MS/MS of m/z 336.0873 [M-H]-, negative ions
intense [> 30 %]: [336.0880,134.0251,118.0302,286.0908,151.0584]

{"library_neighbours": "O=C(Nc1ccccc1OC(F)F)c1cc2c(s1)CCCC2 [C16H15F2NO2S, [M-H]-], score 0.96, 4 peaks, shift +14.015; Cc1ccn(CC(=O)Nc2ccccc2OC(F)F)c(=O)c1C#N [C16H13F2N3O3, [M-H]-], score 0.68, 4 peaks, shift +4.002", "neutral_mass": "337.0948", "formula": "C17H17F2NO2S", "fragments": "286.0908 C16H16NO2S-; 151.0584 C9H11S-; 134.0251 C7H4NO2-; 118.0302 C7H4NO-", "smiles": "O=C(Nc1ccccc1OC(F)F)c1cc2c(s1)CCCCC2", "instrument": "Bruker timsTOF Pro 2", "collision_energy": "20/40/60 eV combined", "ccs": "179.1"}
